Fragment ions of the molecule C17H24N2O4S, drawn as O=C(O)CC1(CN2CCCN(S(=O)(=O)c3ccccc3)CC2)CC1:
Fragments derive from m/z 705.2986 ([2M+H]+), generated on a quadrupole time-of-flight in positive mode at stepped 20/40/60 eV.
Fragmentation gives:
strong (>30%): 353.1527
medium (5-30%): 241.0987
